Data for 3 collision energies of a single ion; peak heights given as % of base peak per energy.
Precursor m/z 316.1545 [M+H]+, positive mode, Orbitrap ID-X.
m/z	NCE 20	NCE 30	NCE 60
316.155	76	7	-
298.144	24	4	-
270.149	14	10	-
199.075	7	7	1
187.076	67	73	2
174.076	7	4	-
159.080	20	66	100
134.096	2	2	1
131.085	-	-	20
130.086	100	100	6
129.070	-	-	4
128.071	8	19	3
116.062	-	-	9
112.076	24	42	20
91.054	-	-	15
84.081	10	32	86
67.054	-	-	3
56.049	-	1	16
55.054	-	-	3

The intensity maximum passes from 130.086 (C6H12NO2+) at low energy to 159.080 (C11H11O+) at high energy.
1. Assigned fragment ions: 298.144 C18H20NO3+; 270.149 C17H20NO2+; 187.076 C12H11O2+; 159.080 C11H11O+; 131.085 C10H11+; 130.086 C6H12NO2+; 128.071 C6H10NO2+; 112.076 C6H10NO+
2. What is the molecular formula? C18H21NO4
3. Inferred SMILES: o1cc(CC(=O)N2CCCC(C(=O)O)C2)c2ccc(C)c(C)c12
